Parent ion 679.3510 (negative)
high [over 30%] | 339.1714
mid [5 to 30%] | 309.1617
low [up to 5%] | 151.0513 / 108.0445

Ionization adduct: [2M-H]-. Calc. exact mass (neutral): 340.1787. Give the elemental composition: C20H24N2O3. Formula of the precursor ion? C40H47N4O6-. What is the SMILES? Cc1cc(O)nc(C(=O)N2CCC(CO)(Cc3ccccc3)CC2)c1. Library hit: 6-[4-benzyl-4-(hydroxymethyl)piperidine-1-carbonyl]-4-methylpyridin-2-ol. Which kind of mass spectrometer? Bruker timsTOF Pro 2. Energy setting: stepped 20/40/60 eV. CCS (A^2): 273.6.
